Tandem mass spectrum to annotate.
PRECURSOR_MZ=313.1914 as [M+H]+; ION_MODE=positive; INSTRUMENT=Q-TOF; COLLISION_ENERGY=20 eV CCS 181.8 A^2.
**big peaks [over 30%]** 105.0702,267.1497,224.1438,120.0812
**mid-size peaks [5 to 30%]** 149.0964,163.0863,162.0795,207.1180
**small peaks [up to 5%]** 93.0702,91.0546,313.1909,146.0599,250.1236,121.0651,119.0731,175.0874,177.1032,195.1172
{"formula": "C19H24N2O2", "smiles": "CCOCc1ccc(CNC(=O)NCc2ccc(C)cc2)cc1", "name": "3-{[4-(ethoxymethyl)phenyl]methyl}-1-[(4-methylphenyl)methyl]urea"}
